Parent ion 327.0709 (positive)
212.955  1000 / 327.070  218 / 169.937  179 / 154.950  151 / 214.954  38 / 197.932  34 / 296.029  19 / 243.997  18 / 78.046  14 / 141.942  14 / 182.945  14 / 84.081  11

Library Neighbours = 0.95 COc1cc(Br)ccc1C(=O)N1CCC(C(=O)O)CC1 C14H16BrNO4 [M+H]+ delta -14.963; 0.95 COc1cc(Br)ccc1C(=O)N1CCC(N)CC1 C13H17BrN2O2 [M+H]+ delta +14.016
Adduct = [M+H]+
Neutral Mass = 326.0630
Formula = C14H19BrN2O2
Precursor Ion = C14H20BrN2O2+
Rdbe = 6
Groups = amide; methoxy; secondary amine; benzene ring; piperidine; aryl bromide
Smiles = CNC1CCN(C(=O)c2ccc(Br)cc2OC)CC1
Instrument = Bruker timsTOF Pro 2
Collision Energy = 20/40/60 eV combined
Ccs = 166.5
